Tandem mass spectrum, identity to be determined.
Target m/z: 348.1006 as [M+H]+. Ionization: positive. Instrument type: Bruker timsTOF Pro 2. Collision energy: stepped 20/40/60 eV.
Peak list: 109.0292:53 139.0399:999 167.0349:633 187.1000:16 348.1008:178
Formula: C18H18ClNO4
Groups: amide; benzene ring; aryl chloride
Smiles: Cc1occc(=O)c1OCC(=O)N1CCCCc2cc(Cl)ccc21
